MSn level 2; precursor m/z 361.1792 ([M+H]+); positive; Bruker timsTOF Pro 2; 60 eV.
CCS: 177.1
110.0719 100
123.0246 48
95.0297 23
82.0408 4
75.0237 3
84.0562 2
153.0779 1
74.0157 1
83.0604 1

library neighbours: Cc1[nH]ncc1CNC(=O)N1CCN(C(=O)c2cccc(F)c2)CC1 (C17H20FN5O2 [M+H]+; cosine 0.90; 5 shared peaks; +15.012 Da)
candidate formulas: C17H21FN6O2 (+2.6 ppm), C14H25ClF4N4 (+4.3 ppm), C16H28F4O2S (-7.5 ppm), C25H22F2 (+8.2 ppm); 67 CHNOPSFCl formulas within 10 ppm
formula: C17H21FN6O2
smiles: C(=O)(NC(C)c1ncnn1C)N1CCN(C(=O)c2ccc(F)cc2)CC1
